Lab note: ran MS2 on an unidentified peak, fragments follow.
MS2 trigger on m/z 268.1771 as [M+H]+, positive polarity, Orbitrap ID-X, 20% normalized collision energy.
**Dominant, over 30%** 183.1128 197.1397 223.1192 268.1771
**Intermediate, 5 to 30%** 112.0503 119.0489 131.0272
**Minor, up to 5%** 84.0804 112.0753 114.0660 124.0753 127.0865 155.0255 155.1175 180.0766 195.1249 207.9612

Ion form [M+H]+; neutral M computed as 268.1771 - 1.0073 = 267.1698.
For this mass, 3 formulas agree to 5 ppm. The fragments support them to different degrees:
C12H21N5O2 +1.1 ppm, 96%
C9H22FN5O3 -3.2 ppm, 40%
C7H22ClN9 +4.3 ppm, 4%
Best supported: C12H21N5O2, mass error +1.1 ppm, RDBE 5.
Fragment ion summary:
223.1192 C10H15N4O2+, loss of dimethylamine or ethylamine (C2H7N)
197.1397 C9H17N4O+, loss of C3H5NO
180.0766 C8H10N3O2+, loss of C4H12N2
127.0865 C6H11N2O+, loss of C6H11N3O
124.0753 C7H10NO+, loss of C5H12N4O
112.0753 C6H10NO+, loss of C6H12N4O
112.0503 C4H6N3O+, loss of C8H16N2O
This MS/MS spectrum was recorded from n1oc(C2CCCN(C(=O)NCC)C2)nc1N(C)C, which has the formula C12H21N5O2.
